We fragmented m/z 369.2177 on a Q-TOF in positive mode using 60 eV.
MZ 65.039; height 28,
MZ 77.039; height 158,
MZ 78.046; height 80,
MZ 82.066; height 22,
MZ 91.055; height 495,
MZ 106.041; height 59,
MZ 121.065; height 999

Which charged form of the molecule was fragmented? [M+H]+. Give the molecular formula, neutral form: C22H28N2O3. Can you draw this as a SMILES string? COc1cccc(CN2CCC(NC(=O)CCOc3ccccc3)CC2)c1.
